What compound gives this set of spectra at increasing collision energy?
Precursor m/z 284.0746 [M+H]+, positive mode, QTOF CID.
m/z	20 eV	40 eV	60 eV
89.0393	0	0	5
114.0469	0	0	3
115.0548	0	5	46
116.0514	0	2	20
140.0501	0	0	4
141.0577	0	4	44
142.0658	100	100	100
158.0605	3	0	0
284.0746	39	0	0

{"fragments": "142.0658 C10H8N+, 141.0577 C10H7N+", "formula": "C16H13NO2S", "smiles": "O=S(=O)(Cc1cccc2cccnc12)c1ccccc1", "name": "8-[(benzenesulfonyl)methyl]quinoline"}
